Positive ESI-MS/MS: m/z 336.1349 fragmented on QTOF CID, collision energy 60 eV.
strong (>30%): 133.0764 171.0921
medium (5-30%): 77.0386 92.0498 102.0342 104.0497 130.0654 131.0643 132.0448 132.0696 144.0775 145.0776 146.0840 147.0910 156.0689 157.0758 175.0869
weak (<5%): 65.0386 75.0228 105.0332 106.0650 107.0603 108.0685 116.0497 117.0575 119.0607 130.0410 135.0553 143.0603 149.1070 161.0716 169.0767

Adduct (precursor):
[M+H]+
Which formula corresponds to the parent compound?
C19H17N3O3
Name:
2-[2-(2,2-dimethyl-3-oxo-1,2,3,4-tetrahydroquinoxalin-1-yl)-2-oxoethoxy]benzonitrile
SMILES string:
c1(C#N)ccccc1OCC(=O)N1c2ccccc2NC(=O)C1(C)C
